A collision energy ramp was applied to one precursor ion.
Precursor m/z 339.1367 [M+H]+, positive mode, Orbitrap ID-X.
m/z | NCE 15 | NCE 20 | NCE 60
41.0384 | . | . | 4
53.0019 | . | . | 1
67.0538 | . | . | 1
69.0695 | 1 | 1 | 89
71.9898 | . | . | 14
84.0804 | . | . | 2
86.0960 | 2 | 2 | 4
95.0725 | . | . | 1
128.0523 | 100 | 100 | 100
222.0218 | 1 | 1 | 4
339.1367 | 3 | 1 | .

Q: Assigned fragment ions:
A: 128.0523 C6H10NS+; 71.9898 C2H2NS+; 69.0695 C5H9+
Q: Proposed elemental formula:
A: C16H22N2O4S
Q: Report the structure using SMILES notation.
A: COC(=O)c1cc(OC)c(OC)cc1NC(=S)N1CCCCC1
